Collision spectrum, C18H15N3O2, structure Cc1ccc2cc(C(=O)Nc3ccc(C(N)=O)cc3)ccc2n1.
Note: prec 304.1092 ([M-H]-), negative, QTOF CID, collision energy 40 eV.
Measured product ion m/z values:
strong (>30%): 118.031 [C7H4NO-] 142.067 [C10H8N-] 161.035 [C8H5N2O2-] 304.107
